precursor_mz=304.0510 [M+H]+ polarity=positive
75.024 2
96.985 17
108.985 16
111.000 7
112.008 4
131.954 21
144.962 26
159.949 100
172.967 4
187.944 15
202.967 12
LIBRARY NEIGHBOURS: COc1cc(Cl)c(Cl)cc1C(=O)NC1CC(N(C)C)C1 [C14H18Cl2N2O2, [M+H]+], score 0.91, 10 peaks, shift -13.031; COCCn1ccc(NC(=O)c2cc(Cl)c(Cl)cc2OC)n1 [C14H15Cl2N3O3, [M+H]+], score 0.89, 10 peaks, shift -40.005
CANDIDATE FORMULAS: C6H15Cl2N7OS (+0.5 ppm), C13H15Cl2NO3 (+2.7 ppm), C19H10ClNO (-4.5 ppm), C15H5F4N3 (+5.8 ppm), C11H13NO7S (+8.1 ppm); 60 CHNOPSFCl formulas within 10 ppm
FORMULA: C13H15Cl2NO3
PRECURSOR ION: C13H16Cl2NO3+
SMILES: COc1cc(Cl)c(Cl)cc1C(=O)N1CCCOCC1
INSTRUMENT: Bruker timsTOF Pro 2
COLLISION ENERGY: 60 eV
CCS: 164.8
